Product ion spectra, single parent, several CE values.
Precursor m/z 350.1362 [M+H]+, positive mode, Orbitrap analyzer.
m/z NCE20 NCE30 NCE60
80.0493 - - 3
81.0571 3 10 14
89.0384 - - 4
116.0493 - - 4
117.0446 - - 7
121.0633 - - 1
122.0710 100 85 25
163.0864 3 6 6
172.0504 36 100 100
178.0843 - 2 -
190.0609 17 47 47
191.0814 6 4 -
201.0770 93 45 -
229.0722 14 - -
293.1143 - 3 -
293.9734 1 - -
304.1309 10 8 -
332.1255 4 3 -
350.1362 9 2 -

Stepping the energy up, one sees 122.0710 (C6H8N3+) lose its lead to 172.0504 (C9H6N3O+).
Question: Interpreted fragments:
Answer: 201.0770 C10H9N4O+, 190.0609 C9H8N3O2+, 172.0504 C9H6N3O+, 122.0710 C6H8N3+, 81.0571 C5H7N+
Question: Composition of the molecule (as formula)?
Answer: C17H15N7O2
Question: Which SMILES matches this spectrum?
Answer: Cn1cccc1-c1noc(CNC(=O)c2cnn(-c3ccccc3)n2)n1
